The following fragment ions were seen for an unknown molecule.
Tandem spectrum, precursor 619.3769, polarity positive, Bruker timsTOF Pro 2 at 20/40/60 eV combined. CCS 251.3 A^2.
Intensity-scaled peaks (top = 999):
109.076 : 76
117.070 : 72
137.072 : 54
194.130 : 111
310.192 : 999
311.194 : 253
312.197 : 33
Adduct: [2M+H]+
Formula: C19H23N3O
Name: N-cyclopropyl-N-(2,3-dihydro-1H-inden-1-yl)-2-(3,5-dimethyl-1H-pyrazol-4-yl)acetamide
Smiles: Cc1n[nH]c(C)c1CC(=O)N(C1CC1)C1CCc2ccccc21
